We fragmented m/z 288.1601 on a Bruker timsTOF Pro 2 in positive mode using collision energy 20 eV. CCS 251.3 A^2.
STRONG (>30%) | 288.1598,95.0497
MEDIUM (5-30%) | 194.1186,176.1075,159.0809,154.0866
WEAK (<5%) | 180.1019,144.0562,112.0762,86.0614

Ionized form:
[M+H]+
Theoretical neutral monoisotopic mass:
287.1521
Proposed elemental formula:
C17H21NO3
Degree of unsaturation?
8
Key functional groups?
amide, alcohol, methoxy, benzene ring, pyrrolidine
Please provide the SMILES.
COc1cccc(C2CC(O)CN2C(=O)C=C2CCC2)c1
